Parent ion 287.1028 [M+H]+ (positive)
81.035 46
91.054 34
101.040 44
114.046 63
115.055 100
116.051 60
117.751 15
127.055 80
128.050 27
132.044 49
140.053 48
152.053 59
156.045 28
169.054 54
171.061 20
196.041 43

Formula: C15H14N2O4
Rdbe: 10
Groups: amide; nitrile; benzene ring; furan
Smiles: N#Cc1cccc(OCc2ccoc2C(=O)N(C)OC)c1
Instrument: Bruker timsTOF Pro 2
Collision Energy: 60 eV
Ccs: 254.1
